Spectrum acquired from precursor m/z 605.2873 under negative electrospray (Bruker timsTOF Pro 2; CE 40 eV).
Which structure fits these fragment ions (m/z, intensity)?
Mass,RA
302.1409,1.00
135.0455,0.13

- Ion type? [2M-H]-
- What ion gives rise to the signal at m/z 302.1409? C17H20NO4-
- Give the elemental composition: C17H21NO4
- How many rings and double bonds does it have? 8
- Detected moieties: carboxylic acid, amide, alcohol, benzene ring
- In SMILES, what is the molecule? O=C(Cc1ccc(C(=O)O)cc1)NC1CC2CCC(C1)C2O
- State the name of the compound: 4-({[(1R,3R,5S,8S)-8-hydroxybicyclo[3.2.1]octan-3-yl]carbamoyl}methyl)benzoic acid
